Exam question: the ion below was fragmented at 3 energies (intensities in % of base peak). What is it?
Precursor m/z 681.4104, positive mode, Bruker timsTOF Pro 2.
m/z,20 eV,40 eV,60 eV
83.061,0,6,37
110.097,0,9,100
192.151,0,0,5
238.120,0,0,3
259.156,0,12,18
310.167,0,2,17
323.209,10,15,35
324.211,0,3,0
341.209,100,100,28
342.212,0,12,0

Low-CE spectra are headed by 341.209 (C18H25N6O+); high-CE spectra are headed by 110.097 (C7H12N+).
{"adduct": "[2M+H]+", "fragments": "341.209 C18H25N6O+; 310.167 C17H20N5O+; 259.156 C14H19N4O+; 110.097 C7H12N+; 83.061 C4H7N2+", "formula": "C18H24N6O", "smiles": "CN1CCCC(CNC(=O)c2cc(C#N)cn2C)C1c1cncn1C"}
